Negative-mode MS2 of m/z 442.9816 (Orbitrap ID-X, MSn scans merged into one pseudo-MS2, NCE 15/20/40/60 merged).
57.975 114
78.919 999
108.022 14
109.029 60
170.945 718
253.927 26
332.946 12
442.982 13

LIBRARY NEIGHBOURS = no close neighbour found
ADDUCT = [M-H]-
NEUTRAL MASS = 443.9892
FORMULA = C18H13BrN4O3S
PRECURSOR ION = C18H12BrN4O3S-
SMILES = Brc1ccc(OCc2nnc3sc(C4COc5ccccc5O4)nn23)cc1
NAME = 4-bromophenyl [6-(2,3-dihydro-1,4-benzodioxin-2-yl)[1,2,4]triazolo[3,4-b][1,3,4]thiadiazol-3-yl]methyl ether
